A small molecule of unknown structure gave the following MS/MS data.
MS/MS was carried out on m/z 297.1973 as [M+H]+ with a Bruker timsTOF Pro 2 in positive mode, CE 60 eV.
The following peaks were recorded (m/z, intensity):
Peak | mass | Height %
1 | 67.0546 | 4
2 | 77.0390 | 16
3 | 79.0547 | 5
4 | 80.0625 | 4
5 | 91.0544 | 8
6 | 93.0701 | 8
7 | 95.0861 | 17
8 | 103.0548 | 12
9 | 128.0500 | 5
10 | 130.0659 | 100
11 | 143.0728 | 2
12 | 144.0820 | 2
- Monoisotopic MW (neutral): 296.1889
- Fragment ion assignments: 130.0659 C9H8N+; 95.0861 C7H11+; 93.0701 C7H9+; 91.0544 C7H7+; 77.0390 C6H5+
- What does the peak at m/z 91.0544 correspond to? C7H7+
- Identify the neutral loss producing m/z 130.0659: C10H17NO
- Any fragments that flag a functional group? 91.0544 = benzyl/tropylium; 77.0390 = phenyl
- Based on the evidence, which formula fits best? C19H24N2O
- Ring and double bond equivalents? 9
- Which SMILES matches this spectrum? CN(C(=O)CCc1ccc2[nH]ccc2c1)C(C1CC1)C1CC1
- Compound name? N-(dicyclopropylmethyl)-3-(1H-indol-5-yl)-N-methylpropanamide
